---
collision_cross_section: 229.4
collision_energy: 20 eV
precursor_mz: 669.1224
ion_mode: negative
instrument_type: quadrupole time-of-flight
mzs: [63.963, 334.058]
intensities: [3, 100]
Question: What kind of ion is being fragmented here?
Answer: [2M-H]-
Question: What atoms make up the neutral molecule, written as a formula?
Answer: C13H15F2NO5S
Question: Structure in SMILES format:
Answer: COCC1(C(=O)O)CCCN1S(=O)(=O)c1cccc(F)c1F
